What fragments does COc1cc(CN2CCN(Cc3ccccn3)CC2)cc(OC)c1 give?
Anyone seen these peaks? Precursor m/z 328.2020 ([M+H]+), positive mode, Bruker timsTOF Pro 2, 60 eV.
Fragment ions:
[77.0390,0.60] = C6H5+ / [79.0538,0.09] = C6H7+ / [83.0609,0.15] = C4H7N2+ / [84.0684,0.16] = C4H8N2+ / [91.0546,0.95] = C7H7+ / [92.0524,0.21] / [93.0576,0.32] = C6H7N+ / [106.0415,0.10] / [108.0576,0.23] / [121.0659,0.55] = C8H9O+ / [136.0526,0.16] / [151.0761,1.00] = C9H11O2+
CCS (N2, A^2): 187.1
